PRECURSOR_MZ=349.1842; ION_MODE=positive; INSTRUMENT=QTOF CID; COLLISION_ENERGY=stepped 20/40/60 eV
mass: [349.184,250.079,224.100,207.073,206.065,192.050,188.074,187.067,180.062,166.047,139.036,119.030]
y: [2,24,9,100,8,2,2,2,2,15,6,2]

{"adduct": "[M+H]+", "neutral_mass": "348.1762", "formula": "C18H22F2N4O", "smiles": "Cn1ccnc1C(NC(=O)NCC1CCCC1)c1ccc(F)c(F)c1"}
